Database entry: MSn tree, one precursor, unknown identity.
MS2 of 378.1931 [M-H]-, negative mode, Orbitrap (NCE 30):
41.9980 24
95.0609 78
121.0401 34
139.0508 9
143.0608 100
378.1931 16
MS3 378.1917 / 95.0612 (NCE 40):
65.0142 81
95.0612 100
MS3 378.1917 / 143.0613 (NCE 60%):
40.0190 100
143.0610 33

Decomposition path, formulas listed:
C21H24N5O2-, minus C16H17N3O2 gives C5H7N2-
C21H24N5O2-, minus C12H17N3O2 gives C9H7N2-
FORMULA	C21H25N5O2
SMILES	Cc1cc(CC(=O)NC2CC(Cn3ccnc3-c3ccccc3)CC2O)n[nH]1
